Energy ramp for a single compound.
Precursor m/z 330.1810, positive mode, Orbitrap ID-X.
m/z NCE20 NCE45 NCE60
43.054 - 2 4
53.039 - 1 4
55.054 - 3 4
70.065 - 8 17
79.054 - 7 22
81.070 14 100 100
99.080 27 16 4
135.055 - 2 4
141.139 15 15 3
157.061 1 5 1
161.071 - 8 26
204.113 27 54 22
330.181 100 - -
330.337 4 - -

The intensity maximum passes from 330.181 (C18H24N3O3+) at low energy to 81.070 (C6H9+) at high energy.
Adduct: [M+H]+
Fragments: 204.113 C11H14N3O+; 161.071 C9H9N2O+; 141.139 C8H17N2+; 99.080 C6H11O+; 81.070 C6H9+; 79.054 C6H7+; 70.065 C4H8N+
Formula: C18H23N3O3
Smiles: CC1(C)CCC(C(=O)N2CCN(c3nc4ccccc4o3)CC2)O1
